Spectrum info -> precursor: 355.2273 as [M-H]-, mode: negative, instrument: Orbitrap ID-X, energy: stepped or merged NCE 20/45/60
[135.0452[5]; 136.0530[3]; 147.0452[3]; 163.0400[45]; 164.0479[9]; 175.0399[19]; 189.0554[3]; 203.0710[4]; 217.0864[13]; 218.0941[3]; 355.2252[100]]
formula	C23H32O3
fragments	217.0864 C13H13O3-, 203.0710 C12H11O3-, 164.0479 C9H8O3-, 163.0400 C9H7O3-, 135.0452 C8H7O2-
class	Lipids and lipid-like molecules > Prenol lipids > Sesquiterpenoids
smiles	CC(C)=CCCC(C)=CCCC(C)=CCc1c(O)cc(C)c(C=O)c1O
name	Ilicicolin B
reported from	Neonectria coccinea, Nectria selenosporii, Albatrellus ovinus
